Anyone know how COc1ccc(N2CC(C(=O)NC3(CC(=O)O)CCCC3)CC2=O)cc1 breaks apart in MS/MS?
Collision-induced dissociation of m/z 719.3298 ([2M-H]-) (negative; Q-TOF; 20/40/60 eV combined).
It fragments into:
- > 30 %: 359.1624
- 5–30 %: 98.0250 / 233.0933
- ≤ 5 %: 142.0895
